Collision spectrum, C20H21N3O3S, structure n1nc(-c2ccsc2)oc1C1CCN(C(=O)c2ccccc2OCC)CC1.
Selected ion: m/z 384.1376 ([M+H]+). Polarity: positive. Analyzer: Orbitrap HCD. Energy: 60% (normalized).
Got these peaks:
121.065:100 121.028:69 131.049:22 93.070:18 149.060:16 103.054:12 91.054:8 55.018:5 65.038:4 95.049:3
